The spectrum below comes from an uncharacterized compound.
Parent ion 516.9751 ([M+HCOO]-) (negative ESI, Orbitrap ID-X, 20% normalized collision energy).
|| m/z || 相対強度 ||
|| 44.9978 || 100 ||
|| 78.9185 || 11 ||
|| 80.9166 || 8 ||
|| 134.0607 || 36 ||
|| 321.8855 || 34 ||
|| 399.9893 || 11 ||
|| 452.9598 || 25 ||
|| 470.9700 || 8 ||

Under [M+HCOO]-, neutral M equals 516.9751 - 44.9982 = 471.9769 Da.
The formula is C21H18Br2N2O (-3.6 ppm, RDBE 13).
Going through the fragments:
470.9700 C21H17Br2N2O-, loss of formic acid from the adduct (CH2O2)
452.9598 C21H15Br2N2-, loss of CH4O3
321.8855 C12H6Br2N-, loss of C10H13NO3
134.0607 C8H8NO-, loss of C14H11Br2NO2
78.9185 Br-, loss of C22H19BrN2O3; bromide
Best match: P7C3 (C21H18Br2N2O), SMILES OC(CNc1ccccc1)Cn1c2ccc(Br)cc2c2cc(Br)ccc21
Stereo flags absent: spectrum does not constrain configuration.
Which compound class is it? Biphenyls and derivatives
